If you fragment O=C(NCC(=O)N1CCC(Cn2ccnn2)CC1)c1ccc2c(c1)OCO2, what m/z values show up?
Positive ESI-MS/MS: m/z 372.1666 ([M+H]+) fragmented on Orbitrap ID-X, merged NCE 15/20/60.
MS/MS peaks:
65.0383 2.8 <C5H5+>
98.0961 38.1 <C6H12N+>
121.0281 3.3 <C7H5O2+>
139.0387 2.9
149.0230 70.2 <C8H5O3+>
167.1289 100.0 <C8H15N4+>
206.0447 13.7 <C10H8NO4+>
